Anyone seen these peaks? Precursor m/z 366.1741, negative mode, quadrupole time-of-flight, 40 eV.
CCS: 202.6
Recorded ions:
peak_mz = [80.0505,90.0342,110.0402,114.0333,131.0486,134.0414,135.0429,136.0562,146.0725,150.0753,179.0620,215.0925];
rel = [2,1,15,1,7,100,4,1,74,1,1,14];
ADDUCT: [M-H]-
NEUTRAL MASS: 367.1808
CANDIDATE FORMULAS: C12H24ClF2N9 (+0.7 ppm), C20H22FN5O (+1.5 ppm), C16H27F2NO6 (+2.0 ppm), C15H22F5N5 (+5.0 ppm), C16H31Cl2N3O2 (+5.6 ppm); 49 CHNOPSFCl formulas within 10 ppm
FORMULA: C20H22FN5O
FRAGMENTS: 215.0925 C11H11N4O-; 146.0725 C8H8N3-; 134.0414 C8H5FN-; 110.0402 C6H5FN-
GROUPS: amide, aniline nitrogen, benzene ring, piperazine, pyrazole, aryl fluoride
SMILES: CC1CN(c2cccc(F)c2)CCN1C(=O)c1cc(-c2ccn(C)c2)[nH]n1
